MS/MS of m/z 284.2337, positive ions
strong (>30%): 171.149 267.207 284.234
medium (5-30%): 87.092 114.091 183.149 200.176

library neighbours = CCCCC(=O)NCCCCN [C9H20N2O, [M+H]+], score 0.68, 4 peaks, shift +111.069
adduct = [M+H]+
neutral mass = 283.2260
formula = C15H29N3O2
neutral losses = H3N (ammonia) to 267.207
groups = amide, primary amine, piperazine
smiles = CC(C)CC(=O)N1CCN(C(=O)CCCCCN)CC1
instrument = Orbitrap ID-X
collision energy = NCE 20%
